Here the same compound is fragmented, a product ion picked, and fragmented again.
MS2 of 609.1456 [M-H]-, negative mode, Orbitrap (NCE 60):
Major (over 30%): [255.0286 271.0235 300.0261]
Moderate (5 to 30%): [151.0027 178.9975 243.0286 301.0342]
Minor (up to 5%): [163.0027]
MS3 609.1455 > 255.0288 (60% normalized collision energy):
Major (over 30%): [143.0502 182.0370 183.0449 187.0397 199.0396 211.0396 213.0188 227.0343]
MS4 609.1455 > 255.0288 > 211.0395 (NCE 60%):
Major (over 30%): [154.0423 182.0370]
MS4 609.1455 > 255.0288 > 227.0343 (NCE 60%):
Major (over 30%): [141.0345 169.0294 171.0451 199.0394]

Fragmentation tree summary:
C27H29O16- -(C13H22O11)-> C14H7O5- -(CO2)-> C13H7O3-
C27H29O16- -(C13H22O11)-> C14H7O5- -(CO)-> C13H7O4-
Formula: C27H30O16
Class: Flavonoids / Flavonoid glycosides
Np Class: Shikimates and Phenylpropanoids / Flavonoids / Flavonols
Smiles: CC1OC(OCC2OC(Oc3c(-c4ccc(O)c(O)c4)oc4cc(O)cc(O)c4c3=O)C(O)C(O)C2O)C(O)C(O)C1O
Name: RUTIN
